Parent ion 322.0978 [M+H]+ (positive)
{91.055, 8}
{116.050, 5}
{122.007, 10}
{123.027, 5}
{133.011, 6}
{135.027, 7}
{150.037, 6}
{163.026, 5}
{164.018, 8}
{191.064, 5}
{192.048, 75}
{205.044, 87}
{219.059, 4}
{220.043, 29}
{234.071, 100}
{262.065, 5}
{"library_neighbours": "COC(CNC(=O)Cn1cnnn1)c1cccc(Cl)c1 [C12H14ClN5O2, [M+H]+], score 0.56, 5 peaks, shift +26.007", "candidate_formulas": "C10H22ClF2N3S2 (-2.0 ppm), C13H15N5O3S (+3.0 ppm), C8H15F4N5O2S (+7.1 ppm), C15H16ClN3O3 (+7.8 ppm); 65 CHNOPSFCl formulas within 10 ppm", "formula": "C13H15N5O3S", "smiles": "COC(=O)c1c(NC(=O)Cn2cnnn2)sc2c1CCCC2", "instrument": "Bruker timsTOF Pro 2", "collision_energy": "stepped 20/40/60 eV", "ccs": "252.2"}
